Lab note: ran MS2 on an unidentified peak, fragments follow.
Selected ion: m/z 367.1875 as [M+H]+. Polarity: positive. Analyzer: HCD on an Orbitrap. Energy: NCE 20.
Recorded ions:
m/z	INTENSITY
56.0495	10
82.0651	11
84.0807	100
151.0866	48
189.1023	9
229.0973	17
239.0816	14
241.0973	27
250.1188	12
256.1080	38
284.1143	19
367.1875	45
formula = C19H22N6O2
groups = amide, secondary amine, benzene ring, piperidine
smiles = Cc1nc(-c2cccc(NC(=O)c3cn(C4CCNCC4)nn3)c2)oc1C
